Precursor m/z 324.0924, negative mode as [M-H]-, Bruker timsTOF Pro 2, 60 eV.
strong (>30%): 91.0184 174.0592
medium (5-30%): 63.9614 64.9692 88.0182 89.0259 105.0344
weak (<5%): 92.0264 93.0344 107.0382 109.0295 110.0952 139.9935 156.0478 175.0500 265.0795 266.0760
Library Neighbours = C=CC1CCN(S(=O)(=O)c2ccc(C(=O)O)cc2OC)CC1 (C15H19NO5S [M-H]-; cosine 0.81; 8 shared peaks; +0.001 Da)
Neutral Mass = 325.0984
Candidate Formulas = C8H16F5N5OS (+0.3 ppm), C11H19NO10 (-3.8 ppm), C15H19NO5S (+3.9 ppm), C16H12FN5O2 (+6.7 ppm); 54 CHNOPSFCl formulas within 10 ppm
Formula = C15H19NO5S
Smiles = COc1cc(C(=O)O)ccc1S(=O)(=O)NC1CCCC2CC21
